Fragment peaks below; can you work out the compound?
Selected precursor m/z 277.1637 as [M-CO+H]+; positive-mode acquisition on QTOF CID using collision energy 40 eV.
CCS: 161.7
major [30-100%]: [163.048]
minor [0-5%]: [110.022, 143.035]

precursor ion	C12H20F3N4+
fragments	163.048 C6H6F3N2+
formula	C13H19F3N4O
rdbe	5
smiles	CCC1C(=O)NCCCN1Cc1cc(C(F)(F)F)nn1C
